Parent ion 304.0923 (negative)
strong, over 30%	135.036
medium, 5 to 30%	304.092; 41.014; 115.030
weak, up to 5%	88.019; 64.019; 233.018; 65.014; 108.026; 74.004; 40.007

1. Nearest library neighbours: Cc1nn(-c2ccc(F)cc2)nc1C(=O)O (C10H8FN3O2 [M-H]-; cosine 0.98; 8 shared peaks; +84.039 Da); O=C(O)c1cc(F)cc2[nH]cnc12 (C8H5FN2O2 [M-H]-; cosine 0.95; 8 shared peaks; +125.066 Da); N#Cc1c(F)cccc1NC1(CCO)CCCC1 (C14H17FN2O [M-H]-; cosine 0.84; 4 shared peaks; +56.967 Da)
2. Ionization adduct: [M-H]-
3. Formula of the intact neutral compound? C15H16FN3OS
4. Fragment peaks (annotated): 88.019 C6H2N-; 64.019 C4H2N-
5. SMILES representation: O=C(Cc1csc(Nc2ccc(F)cc2)n1)N1CCCC1
6. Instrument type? Orbitrap ID-X, MSn scans merged into one pseudo-MS2
7. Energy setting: stepped or merged NCE 20/40/45/60
